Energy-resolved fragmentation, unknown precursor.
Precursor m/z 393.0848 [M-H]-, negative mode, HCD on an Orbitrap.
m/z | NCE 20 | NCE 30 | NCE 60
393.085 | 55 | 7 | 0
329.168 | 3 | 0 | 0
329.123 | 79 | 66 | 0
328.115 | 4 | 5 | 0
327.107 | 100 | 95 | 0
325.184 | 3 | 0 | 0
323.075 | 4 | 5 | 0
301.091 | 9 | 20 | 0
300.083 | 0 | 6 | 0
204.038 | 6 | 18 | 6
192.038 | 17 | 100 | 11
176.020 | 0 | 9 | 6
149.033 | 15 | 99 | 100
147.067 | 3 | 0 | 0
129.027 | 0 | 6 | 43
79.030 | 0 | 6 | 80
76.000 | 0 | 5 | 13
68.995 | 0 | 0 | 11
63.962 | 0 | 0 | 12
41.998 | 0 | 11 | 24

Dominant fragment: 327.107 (C14H14F3N4O2-) at low energy, 149.033 (C5H4F3N2-) at high energy.
{"fragments": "329.123 C14H16F3N4O2-, 327.107 C14H14F3N4O2-, 301.091 C12H12F3N4O2-, 192.038 C9H4F2N3-, 149.033 C5H4F3N2-, 129.027 C5H3F2N2-, 79.030 C4H3N2-, 68.995 CF3-", "formula": "C14H17F3N4O4S", "smiles": "CNC(=O)C1CCS(=O)(=O)C12CN(C(=O)c1n[nH]c(C(F)(F)F)c1C)C2"}
